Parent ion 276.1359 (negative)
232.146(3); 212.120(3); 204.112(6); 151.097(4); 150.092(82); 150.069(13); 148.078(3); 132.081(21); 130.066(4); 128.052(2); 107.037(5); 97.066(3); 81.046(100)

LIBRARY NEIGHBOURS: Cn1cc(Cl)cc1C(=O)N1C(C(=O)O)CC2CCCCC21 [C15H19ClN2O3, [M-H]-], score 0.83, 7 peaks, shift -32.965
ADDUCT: [M-H]-
NEUTRAL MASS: 277.1426
CANDIDATE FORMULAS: C14H19N3O3 (+1.9 ppm), C11H20FN3O4 (-2.2 ppm), C8H20N7O2P (+5.7 ppm), C14H19F4N (-7.9 ppm); 11 CHNOPSFCl formulas within 10 ppm
FORMULA: C14H19N3O3
NEUTRAL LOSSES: CO2 (carbon dioxide) to 232.146
SMILES: Cn1nccc1C(=O)N1C(C(=O)O)CC2CCCCC21
INSTRUMENT: Bruker timsTOF Pro 2
COLLISION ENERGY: 40 eV
CCS: 235.8
